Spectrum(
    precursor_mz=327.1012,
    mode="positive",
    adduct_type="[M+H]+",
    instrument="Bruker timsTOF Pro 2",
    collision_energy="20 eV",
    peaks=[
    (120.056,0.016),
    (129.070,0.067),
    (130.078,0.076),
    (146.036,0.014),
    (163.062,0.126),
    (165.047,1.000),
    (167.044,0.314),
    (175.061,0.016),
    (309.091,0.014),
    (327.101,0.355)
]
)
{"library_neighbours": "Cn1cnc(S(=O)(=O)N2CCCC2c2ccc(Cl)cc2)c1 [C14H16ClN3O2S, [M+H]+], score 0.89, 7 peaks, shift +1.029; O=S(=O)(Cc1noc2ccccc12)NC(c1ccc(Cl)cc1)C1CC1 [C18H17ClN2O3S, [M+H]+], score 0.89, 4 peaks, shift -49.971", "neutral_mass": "326.0934", "candidate_formulas": "C14H24ClFOS2 (-0.6 ppm), C17H15ClN4O (+1.5 ppm), C15H19O6P (+6.1 ppm); 78 CHNOPSFCl formulas within 10 ppm", "formula": "C17H15ClN4O", "smiles": "C(NC(=O)c1nccn2ccnc12)(c1ccc(Cl)cc1)C1CC1"}
